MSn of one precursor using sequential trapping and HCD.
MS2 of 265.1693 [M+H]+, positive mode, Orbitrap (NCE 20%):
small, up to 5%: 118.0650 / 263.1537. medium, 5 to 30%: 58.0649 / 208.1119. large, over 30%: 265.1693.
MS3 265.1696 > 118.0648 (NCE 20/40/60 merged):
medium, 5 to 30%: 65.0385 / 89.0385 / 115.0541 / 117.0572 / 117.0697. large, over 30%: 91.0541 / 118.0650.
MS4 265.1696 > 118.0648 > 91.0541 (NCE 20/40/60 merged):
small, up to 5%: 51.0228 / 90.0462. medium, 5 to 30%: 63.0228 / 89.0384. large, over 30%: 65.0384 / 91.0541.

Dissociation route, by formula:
C18H21N2+ -(C10H13N)-> C8H8N+ -(CHN)-> C7H7+
formula	C18H20N2
smiles	CN1CCN2c3ccccc3Cc3ccccc3C2C1
name	mianserin
